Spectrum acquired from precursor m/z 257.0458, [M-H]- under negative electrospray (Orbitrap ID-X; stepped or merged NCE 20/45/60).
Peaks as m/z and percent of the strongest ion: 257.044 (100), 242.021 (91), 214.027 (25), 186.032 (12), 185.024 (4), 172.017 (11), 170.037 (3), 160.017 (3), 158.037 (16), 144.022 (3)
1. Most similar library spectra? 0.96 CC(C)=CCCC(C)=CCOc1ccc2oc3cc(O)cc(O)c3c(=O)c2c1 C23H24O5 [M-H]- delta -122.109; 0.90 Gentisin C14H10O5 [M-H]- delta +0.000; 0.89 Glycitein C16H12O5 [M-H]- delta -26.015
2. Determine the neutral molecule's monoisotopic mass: 258.0528
3. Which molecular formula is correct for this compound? C14H10O5
4. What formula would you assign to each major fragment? 242.021 C13H6O5-; 214.027 C12H6O4-
5. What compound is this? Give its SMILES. COc1cc(O)cc2oc3cc(O)ccc3c(=O)c12
